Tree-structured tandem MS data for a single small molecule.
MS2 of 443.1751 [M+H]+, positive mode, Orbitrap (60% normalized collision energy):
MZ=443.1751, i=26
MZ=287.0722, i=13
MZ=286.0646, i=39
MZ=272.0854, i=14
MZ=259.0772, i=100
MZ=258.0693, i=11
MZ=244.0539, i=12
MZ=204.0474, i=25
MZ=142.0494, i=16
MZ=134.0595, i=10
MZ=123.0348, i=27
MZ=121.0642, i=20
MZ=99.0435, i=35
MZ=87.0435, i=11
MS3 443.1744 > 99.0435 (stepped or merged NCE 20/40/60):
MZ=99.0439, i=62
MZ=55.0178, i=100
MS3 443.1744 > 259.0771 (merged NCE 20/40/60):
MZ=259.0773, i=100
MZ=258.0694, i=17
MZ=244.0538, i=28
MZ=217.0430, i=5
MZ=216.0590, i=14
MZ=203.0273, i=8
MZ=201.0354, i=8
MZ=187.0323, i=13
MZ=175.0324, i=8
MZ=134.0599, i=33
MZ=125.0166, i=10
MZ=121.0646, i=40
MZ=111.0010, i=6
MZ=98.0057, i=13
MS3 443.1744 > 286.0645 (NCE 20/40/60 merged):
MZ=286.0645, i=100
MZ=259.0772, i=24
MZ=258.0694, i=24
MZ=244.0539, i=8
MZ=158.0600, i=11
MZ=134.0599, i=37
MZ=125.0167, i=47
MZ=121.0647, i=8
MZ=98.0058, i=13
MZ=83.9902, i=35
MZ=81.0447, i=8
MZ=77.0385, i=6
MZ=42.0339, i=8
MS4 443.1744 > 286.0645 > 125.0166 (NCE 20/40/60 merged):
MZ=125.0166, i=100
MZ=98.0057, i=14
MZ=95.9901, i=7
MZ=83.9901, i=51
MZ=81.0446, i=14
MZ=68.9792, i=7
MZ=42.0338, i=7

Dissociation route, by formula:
C22H27N4O4S+ -(C17H20N4O2S)-> C5H7O2+
C22H27N4O4S+ -(C9H14NO3)-> C13H13N3OS+
C22H27N4O4S+ -(C8H15NO2)-> C14H12N3O2S+
FORMULA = C22H26N4O4S
CLASS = Organoheterocyclic compounds > Azoles
SMILES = N(C)(C)c1nc2cc(C(=O)N3CCC4(CC3)OCCO4)sc2n1-c1ccc(OC)cc1
